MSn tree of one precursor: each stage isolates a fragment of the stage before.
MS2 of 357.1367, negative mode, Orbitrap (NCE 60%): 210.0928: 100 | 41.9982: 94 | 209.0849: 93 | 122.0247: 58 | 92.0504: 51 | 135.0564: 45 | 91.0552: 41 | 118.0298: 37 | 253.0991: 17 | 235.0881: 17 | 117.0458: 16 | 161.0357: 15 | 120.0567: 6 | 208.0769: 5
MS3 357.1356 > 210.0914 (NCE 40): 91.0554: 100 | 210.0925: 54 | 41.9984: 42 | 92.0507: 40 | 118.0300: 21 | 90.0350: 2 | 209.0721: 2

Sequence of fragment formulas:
C21H17N4O2- -(C7H5N3O)-> C14H12NO-
Q: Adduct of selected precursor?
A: [M-H]-
Q: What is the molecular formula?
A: C21H18N4O2
Q: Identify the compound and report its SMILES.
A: Cc1cccc(C(=O)Nc2ccc(C(=O)NN=Cc3cccnc3)cc2)c1
